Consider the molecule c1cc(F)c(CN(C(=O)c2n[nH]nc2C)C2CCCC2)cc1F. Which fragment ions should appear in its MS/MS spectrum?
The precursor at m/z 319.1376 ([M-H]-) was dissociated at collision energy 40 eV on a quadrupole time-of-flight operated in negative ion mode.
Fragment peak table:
109.028 158 [C4H3N3O-]
113.020 142 [C6H3F2-]
160.056 707 [C10H7FN-]
163.031 214
201.047 142
202.055 1000
224.075 540
253.113 125
